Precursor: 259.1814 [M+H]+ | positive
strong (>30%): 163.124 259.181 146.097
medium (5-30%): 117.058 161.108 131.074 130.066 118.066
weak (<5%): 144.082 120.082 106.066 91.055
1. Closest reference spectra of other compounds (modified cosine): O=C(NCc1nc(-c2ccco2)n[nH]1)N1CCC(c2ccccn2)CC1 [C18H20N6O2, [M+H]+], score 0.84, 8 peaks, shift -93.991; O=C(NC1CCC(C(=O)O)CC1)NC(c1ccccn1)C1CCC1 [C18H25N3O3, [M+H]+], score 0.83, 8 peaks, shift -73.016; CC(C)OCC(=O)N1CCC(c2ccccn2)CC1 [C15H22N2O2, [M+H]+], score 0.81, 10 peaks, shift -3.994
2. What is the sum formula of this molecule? C16H22N2O
3. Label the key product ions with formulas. 163.124 C10H15N2+, 161.108 C10H13N2+, 146.097 C10H12N+, 131.074 C9H9N+, 117.058 C8H7N+
4. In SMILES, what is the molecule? O=C(CC1CCC1)N1CCC(c2ccccn2)CC1
5. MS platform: Bruker timsTOF Pro 2
6. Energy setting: 20/40/60 eV combined
7. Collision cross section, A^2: 160.5
